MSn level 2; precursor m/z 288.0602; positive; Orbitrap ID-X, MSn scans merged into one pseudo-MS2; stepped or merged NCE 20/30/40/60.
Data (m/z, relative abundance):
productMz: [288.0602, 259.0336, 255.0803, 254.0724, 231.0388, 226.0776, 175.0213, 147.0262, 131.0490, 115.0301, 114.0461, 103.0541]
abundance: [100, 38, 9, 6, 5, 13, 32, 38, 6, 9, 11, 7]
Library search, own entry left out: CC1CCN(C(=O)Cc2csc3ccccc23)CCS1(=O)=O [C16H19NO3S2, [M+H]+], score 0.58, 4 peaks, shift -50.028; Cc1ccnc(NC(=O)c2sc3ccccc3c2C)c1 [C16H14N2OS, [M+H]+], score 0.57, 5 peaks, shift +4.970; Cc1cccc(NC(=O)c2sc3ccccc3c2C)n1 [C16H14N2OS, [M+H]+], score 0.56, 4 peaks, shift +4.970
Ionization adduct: [M+H-H2O]+
Exact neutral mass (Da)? 305.0634
Which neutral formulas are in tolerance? C14H12FN3O2S (+0.2 ppm), C14H9F6N (-1.4 ppm), C11H16ClF4NS (+2.2 ppm), C9H15F4N3S2 (-2.8 ppm); 27 CHNOPSFCl formulas within 5 ppm
Which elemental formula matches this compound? C14H12FN3O2S
Any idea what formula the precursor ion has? C14H11FN3OS+
What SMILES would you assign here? OC(CNc1ncc(F)cn1)c1ccc(-c2ccco2)s1
